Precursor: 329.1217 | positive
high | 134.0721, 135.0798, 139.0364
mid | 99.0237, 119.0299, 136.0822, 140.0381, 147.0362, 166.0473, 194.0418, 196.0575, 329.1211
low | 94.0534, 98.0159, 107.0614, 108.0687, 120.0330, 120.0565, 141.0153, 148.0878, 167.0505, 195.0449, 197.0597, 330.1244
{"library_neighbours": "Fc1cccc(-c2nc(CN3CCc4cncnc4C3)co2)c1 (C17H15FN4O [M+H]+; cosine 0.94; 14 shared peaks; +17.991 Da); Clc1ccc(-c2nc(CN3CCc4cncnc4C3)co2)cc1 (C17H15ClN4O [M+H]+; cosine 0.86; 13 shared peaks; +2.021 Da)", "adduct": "[M+H]+", "neutral_mass": "328.1136", "formula": "C17H14F2N4O", "smiles": "Fc1ccc(-c2nc(CN3CCc4cncnc4C3)co2)cc1F", "instrument": "Bruker timsTOF Pro 2", "collision_energy": "stepped 20/40/60 eV", "ccs": "177.9"}
